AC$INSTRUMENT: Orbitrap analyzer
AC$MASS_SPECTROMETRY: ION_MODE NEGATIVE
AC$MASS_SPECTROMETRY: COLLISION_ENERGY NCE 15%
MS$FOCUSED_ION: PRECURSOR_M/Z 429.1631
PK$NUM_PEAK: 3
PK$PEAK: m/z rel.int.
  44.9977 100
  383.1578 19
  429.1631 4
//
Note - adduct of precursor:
[M+HCOO]-
Exact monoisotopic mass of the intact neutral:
384.1661
Provide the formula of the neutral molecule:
C19H23F3N2O3
Assigned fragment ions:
383.1578 C19H22F3N2O3-
Identify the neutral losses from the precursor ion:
CH2O2 (formic acid from the adduct) to 383.1578
Structure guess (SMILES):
O=C(NC1CCN(C(=O)c2ccccc2C(F)(F)F)CC1)C1CCOCC1
